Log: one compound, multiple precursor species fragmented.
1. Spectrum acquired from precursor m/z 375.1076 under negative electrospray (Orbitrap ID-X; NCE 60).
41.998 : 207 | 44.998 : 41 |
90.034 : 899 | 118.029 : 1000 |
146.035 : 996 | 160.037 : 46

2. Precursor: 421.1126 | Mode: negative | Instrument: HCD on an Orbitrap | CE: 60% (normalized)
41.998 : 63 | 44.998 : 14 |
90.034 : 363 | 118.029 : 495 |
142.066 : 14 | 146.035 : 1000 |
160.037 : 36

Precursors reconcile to 376.1149 from 375.1076 as [M-H]-; 376.1144 from 421.1126 as [M+HCOO]-.
formula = C18H15F3N4O2
fragments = from the [M-H]- precursor, 160.037 C7H5F3N-; 90.034 C6H4N-; 41.998 CNO-
smiles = O=C(CCCn1nnc2ccccc2c1=O)Nc1ccc(C(F)(F)F)cc1
